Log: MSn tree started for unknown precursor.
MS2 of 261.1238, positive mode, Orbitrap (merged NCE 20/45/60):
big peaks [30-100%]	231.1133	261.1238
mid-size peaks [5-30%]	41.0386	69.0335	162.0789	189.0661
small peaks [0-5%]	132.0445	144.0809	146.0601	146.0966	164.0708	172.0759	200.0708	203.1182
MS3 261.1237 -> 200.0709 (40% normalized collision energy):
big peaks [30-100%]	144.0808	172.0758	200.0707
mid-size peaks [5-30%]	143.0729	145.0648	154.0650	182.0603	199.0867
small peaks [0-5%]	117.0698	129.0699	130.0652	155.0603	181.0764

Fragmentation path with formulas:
C14H17N2O3+ -(C2H7NO)-> C12H10NO2+
Precursor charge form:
[M+H]+
What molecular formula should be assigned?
C14H16N2O3
Structural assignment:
CN1Cc2c(NC(=O)C3(C)COC3)cccc2C1=O
Substance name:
3-methyl-N-(2-methyl-1-oxo-2,3-dihydro-1H-isoindol-4-yl)oxetane-3-carboxamide
